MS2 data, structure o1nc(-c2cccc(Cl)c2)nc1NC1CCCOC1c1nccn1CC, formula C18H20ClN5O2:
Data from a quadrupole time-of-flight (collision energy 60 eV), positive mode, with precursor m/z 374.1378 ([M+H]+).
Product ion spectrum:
81.0452 : 42,
82.0531 : 100,
95.0608 : 15,
108.0564 : 14,
109.0398 : 15,
109.0766 : 60,
110.0842 : 75,
110.9998 : 95,
121.0766 : 21,
123.0558 : 26,
123.0922 : 23,
133.0764 : 25,
135.0924 : 18,
137.0716 : 37,
151.0870 : 55,
151.1237 : 14,
164.0824 : 15,
176.0827 : 27,
179.0014 : 39,
179.1182 : 34
Ion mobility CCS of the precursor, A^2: 188.4
